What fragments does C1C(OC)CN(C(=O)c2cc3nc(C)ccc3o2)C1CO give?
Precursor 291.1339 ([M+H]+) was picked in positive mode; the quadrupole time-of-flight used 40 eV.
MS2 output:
100.0761 ... 0.06 C5H10NO+
104.0500 ... 0.14 C7H6N+
106.0656 ... 0.12 C7H8N+
133.0527 ... 0.47 C8H7NO+
134.0606 ... 1.00 C8H8NO+
150.0556 ... 0.05
160.0401 ... 0.35 C9H6NO2+
162.0557 ... 0.38 C9H8NO2+
178.0502 ... 0.05
213.1034 ... 0.06 C13H13N2O+
245.1291 ... 0.10 C14H17N2O2+
291.1349 ... 0.32 C15H19N2O4+
